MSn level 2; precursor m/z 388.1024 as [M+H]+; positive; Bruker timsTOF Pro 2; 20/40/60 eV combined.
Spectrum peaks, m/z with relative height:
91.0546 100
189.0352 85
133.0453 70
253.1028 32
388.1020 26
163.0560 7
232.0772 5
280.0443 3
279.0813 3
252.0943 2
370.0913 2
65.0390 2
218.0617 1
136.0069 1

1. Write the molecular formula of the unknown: C20H18FNO4S
2. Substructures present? amide; sulfone; benzene ring; furan; aryl fluoride
3. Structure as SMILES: O=C(NCCS(=O)(=O)Cc1ccccc1)c1ccc(-c2ccccc2F)o1
